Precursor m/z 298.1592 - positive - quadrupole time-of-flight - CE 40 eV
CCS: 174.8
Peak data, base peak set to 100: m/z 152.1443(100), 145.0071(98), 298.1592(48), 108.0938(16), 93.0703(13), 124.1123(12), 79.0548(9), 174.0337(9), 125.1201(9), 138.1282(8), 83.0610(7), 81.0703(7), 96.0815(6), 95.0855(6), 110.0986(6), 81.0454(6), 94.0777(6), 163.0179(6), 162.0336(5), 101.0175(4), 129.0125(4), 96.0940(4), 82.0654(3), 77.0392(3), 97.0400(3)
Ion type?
[M+H]+
Composition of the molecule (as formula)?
C14H23N3O2S
Which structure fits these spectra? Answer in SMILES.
C1CC2(CCCCC2)CCN1S(=O)(=O)c1cn(C)cn1
